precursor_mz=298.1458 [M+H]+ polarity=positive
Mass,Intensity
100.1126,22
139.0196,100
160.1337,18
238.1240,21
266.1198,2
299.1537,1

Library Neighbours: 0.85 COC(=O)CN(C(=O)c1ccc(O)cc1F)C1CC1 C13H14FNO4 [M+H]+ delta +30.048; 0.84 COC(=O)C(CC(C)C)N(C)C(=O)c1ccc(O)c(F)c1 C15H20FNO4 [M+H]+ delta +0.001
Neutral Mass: 297.1376
Formula: C15H20FNO4
Smiles: CCC(C)CC(NC(=O)c1ccc(O)c(F)c1)C(=O)OC
Instrument: Bruker timsTOF Pro 2
Collision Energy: 20 eV
Ccs: 169.4
